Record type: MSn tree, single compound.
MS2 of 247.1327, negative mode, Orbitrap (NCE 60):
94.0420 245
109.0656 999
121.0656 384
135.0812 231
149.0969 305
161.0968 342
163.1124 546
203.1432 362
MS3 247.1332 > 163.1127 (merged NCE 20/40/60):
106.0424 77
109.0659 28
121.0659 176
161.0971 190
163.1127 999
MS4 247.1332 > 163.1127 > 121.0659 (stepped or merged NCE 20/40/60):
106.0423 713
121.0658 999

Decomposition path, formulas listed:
C15H19O3- -(C4H4O2)-> C11H15O- -(C3H6)-> C8H9O-
{"adduct": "[M-H]-", "formula": "C15H20O3", "class": "Prenol lipids / Sesquiterpenoids", "smiles": "C=C(C(=O)O)C1CCC(C)C2CC(=O)C(C)=C2C1", "name": "Rupestonic acid", "main_family": "Asteraceae"}
